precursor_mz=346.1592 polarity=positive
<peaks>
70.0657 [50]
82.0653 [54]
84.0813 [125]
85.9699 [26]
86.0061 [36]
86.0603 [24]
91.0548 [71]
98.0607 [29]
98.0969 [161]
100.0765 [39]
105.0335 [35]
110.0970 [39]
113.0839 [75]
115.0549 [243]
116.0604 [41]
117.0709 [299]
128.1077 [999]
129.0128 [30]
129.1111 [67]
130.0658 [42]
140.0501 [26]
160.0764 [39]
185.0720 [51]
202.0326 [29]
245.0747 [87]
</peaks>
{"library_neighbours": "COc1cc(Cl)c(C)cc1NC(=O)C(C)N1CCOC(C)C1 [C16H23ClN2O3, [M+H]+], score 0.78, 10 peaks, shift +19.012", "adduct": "[M+H]+", "formula": "C18H23N3O2S", "precursor_ion": "C18H24N3O2S+", "diagnostic_ions": "100.0765 = methylene-morpholinium", "smiles": "Cc1c(-c2ccccc2)[nH]c(SCCN2CCOC(C)C2)nc1=O", "instrument": "Bruker timsTOF Pro 2", "collision_energy": "60 eV", "ccs": "175.6"}
